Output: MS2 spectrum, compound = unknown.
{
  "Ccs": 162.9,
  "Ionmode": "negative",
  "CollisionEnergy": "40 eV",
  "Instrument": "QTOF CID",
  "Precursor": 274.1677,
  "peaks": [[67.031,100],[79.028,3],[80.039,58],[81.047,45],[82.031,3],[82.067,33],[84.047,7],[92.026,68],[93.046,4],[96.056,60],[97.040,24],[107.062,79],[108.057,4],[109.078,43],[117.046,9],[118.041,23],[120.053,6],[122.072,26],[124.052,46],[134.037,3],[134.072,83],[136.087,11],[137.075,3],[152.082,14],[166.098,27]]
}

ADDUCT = [M-H]-
NEUTRAL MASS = 275.1746
PRECURSOR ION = C14H20N5O-
FRAGMENTS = 134.072 C7H8N3-; 107.062 C6H7N2-; 67.031 C3H3N2-
FORMULA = C14H21N5O
RDBE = 7
GROUPS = secondary amine; imidazole; pyrazole
SMILES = CC(C)n1nccc1C1OCCC1NCc1ncc[nH]1
